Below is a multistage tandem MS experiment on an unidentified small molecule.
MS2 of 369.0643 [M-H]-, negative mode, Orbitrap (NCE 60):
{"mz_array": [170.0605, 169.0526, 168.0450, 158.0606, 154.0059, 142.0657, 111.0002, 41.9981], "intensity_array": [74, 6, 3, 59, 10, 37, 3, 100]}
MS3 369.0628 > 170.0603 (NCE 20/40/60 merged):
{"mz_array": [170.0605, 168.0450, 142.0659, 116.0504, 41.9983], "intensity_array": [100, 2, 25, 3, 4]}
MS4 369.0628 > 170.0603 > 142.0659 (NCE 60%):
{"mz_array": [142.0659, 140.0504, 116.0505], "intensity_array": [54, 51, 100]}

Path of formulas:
C19H14ClN2O4- -(C8H6ClNO3)-> C11H8NO- -(CO)-> C10H8N-
Molecular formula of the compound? C19H15ClN2O4. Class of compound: Benzoic acids and derivatives. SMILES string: O=C(NC(Cc1cc(=O)[nH]c2ccccc12)C(=O)O)c1ccc(Cl)cc1. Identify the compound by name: rebamipide.
